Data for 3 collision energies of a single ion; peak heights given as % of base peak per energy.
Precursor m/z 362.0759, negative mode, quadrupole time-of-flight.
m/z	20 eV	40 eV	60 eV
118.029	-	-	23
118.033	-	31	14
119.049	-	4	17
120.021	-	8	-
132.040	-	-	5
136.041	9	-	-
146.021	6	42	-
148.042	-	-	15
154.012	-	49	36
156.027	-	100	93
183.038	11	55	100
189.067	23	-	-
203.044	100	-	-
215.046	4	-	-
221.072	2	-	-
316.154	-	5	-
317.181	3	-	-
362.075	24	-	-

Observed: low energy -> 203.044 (C8H6F3N2O-) base peak; high energy -> 183.038 (C8H5F2N2O-) base peak.
Q: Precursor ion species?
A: [M-H]-
Q: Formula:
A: C17H12F3N3O3
Q: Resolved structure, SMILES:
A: O=C(Cc1noc2ccccc12)NCC(=O)Nc1ccc(F)c(F)c1F
